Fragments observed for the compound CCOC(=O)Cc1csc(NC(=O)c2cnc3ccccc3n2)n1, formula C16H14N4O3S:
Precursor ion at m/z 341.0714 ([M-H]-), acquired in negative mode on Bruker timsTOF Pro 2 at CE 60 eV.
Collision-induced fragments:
- large [> 30 %]: 102.0351 / 129.0457 / 197.0473
- medium [5–30 %]: 137.9890
- small [≤ 5 %]: 69.9889 / 111.0016 / 113.9776 / 127.0297 / 145.0406 / 169.0510 / 175.0337
